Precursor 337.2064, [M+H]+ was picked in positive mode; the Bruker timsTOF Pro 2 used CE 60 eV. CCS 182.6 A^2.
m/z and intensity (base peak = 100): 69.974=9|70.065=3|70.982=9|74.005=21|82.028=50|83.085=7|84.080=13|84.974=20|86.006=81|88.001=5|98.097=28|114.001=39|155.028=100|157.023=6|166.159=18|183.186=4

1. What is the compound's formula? C17H28N4OS
2. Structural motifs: amide, tertiary amine, aniline nitrogen, piperidine
3. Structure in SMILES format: CNc1snc(C)c1C(=O)NC1CCN(CC2CCCC2)CC1
